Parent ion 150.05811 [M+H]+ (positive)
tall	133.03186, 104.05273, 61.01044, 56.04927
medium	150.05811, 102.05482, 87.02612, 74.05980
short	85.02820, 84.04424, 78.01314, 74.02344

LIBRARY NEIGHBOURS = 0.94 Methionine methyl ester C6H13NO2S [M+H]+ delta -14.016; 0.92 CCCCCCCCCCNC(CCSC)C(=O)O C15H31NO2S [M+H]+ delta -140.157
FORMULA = C5H11NO2S
NP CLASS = Amino acids and Peptides / Small peptides / Aminoacids
GROUPS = carboxylic acid, primary amine, thioether
NAME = methionine
SMILES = C(CC(N)C(=O)O)SC
REPORTED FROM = Caenorhabditis elegans, Homo sapiens, Escherichia coli, Saccharomyces cerevisiae, among others
INSTRUMENT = Orbitrap ID-X
COLLISION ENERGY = NCE 20%
